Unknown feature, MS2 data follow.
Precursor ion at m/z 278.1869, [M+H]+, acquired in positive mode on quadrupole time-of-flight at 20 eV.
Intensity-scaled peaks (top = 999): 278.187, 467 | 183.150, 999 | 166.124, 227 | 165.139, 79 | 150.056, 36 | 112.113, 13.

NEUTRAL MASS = 277.1790
FORMULA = C15H23N3O2
RDBE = 6
SMILES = CC1CCCN(C(=O)CCn2ccccc2=O)C1CN
